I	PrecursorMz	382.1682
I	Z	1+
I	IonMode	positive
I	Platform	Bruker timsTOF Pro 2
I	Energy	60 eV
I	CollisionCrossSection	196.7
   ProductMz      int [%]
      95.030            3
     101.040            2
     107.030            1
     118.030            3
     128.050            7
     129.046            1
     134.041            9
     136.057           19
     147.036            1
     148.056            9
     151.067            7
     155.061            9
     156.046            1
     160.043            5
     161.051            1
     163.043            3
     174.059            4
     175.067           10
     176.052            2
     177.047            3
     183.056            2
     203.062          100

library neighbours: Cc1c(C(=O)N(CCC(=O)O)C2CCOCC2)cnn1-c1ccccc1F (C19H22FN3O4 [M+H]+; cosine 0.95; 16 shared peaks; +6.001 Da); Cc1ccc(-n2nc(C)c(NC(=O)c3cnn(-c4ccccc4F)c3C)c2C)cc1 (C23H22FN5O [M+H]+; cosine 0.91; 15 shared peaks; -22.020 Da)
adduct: [M+H]+
formula: C20H20FN5O2
fragments: 203.062 C11H8FN2O+; 175.067 C10H8FN2+; 174.059 C10H7FN2+; 160.043 C9H5FN2+; 155.061 C10H7N2+
smiles: Cc1c(C(=O)N2CCC(Oc3cnccn3)CC2)cnn1-c1ccccc1F
